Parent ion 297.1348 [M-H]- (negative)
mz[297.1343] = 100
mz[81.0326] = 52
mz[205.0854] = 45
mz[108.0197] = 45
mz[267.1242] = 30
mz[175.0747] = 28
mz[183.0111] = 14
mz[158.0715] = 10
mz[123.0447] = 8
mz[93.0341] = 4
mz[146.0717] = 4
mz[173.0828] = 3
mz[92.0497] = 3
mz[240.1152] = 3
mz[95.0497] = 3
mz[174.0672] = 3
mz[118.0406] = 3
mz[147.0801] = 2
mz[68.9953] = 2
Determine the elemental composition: C16H18N4O2. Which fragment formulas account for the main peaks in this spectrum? 205.0854 C10H11N3O2-; 108.0197 C4H2N3O-; 81.0326 C3H3N3-. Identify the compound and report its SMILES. O=C(Nc1cnn(Cc2ccncc2)c1)C1CC12CCOC2. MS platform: Orbitrap ID-X. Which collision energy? NCE 20/30/60 merged.
